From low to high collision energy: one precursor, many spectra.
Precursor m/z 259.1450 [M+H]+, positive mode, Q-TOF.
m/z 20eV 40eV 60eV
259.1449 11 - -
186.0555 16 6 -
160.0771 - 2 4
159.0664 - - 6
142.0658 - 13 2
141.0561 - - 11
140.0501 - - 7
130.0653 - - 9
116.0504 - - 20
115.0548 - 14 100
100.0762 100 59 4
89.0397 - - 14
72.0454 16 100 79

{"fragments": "186.0555 C11H8NO2+, 142.0658 C10H8N+, 141.0561 C10H7N+, 116.0504 C8H6N+, 100.0762 C5H10NO+, 72.0454 C3H6NO+", "formula": "C15H18N2O2", "smiles": "CCN(CC)C(=O)Oc1cccc2ccc(C)nc12"}
